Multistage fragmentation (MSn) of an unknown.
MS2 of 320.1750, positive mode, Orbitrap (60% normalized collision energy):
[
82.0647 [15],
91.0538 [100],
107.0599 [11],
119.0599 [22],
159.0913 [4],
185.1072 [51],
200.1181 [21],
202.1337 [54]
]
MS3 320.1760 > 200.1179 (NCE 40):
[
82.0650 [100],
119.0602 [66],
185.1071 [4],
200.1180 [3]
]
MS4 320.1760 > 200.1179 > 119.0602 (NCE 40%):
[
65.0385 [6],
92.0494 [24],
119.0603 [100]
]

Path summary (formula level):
C20H22N3O+ -(C8H8O)-> C12H14N3+ -(C5H7N)-> C7H7N2+
{"adduct": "[M+H]+", "formula": "C20H21N3O", "smiles": "O=C(Cc1ccccc1)N1CCC(c2nc3ccccc3[nH]2)CC1"}
